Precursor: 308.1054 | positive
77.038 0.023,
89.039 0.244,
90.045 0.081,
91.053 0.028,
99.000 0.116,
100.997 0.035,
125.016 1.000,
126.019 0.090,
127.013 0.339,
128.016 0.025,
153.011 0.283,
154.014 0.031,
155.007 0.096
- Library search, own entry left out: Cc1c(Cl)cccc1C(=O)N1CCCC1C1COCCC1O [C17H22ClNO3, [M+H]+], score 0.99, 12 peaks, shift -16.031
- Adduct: [M+H]+
- Candidate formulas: C10H21F3NO2PS (-0.5 ppm), C16H18ClNO3 (+2.0 ppm), C12H16F3N3OS (+4.9 ppm), C10H13N9OS (+5.7 ppm), C10H16F2N5O2P (-9.3 ppm); 46 CHNOPSFCl formulas within 10 ppm
- What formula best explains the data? C16H18ClNO3
- Mass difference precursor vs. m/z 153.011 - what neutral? C8H13NO2
- Enter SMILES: Cc1cc(Cl)ccc1C(=O)N1CCC2(CC1)CC2C(=O)O
- Identified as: 6-(4-chloro-2-methylbenzoyl)-6-azaspiro[2.5]octane-1-carboxylic acid
- MS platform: Bruker timsTOF Pro 2
- CE: 60 eV
- Collision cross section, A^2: 172.3
